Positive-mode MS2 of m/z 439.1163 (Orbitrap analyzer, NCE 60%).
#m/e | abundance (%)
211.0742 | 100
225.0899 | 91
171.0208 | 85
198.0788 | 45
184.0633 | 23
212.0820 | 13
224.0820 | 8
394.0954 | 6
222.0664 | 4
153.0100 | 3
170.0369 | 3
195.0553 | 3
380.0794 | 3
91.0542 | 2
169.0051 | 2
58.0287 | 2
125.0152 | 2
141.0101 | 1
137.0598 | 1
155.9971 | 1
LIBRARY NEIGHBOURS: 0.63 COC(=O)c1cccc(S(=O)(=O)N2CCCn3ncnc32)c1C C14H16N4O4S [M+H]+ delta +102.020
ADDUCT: [M+H]+
NEUTRAL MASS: 438.1095
CANDIDATE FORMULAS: C22H19ClN4O4 (-1.0 ppm), C19H22N2O8S (-1.5 ppm), C27H18O6 (-3.0 ppm), C15H24ClN4O7P (+4.4 ppm); 143 CHNOPSFCl formulas within 5 ppm
FORMULA: C22H19ClN4O4
FRAGMENTS: 394.0954 C21H17ClN3O3+; 224.0820 C13H10N3O+; 222.0664 C13H8N3O+; 212.0820 C12H10N3O+; 171.0208 C8H8ClO2+
DIAGNOSTIC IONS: 91.0542 = benzyl/tropylium
RDBE: 15
GROUPS: amide; methoxy; aniline nitrogen; benzene ring; pyridine; aryl chloride
SMILES: COc1cc(CNc2cccc(-c3nc4ncccc4o3)c2)cc(Cl)c1OCC(N)=O
NAME: 2-{2-chloro-6-methoxy-4-[(3-[1,3]oxazolo[4,5-b]pyridin-2-ylanilino)methyl]phenoxy}acetamide
